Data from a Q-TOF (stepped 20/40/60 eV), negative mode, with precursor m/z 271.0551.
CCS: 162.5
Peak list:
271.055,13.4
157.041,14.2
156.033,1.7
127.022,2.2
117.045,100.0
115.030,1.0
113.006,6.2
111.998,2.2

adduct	[M-H]-
formula	C14H12N2O2S
smiles	Cc1occc1SCC(=O)Nc1ccc(C#N)cc1
